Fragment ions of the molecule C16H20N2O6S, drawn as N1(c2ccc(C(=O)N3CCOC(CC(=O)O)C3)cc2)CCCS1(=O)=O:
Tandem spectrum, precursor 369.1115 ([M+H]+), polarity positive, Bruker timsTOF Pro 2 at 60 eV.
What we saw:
masses = [77.039,78.034,104.050,117.058,132.045,160.076,176.071,224.038]
heights = [0.05,0.07,0.23,0.08,1.00,0.04,0.02,0.22]
annotation = ["C6H5+","C5H4N+","C7H6N+","C8H7N+","C8H6NO+","C10H10NO+","C10H10NO2+","C10H10NO3S+"]
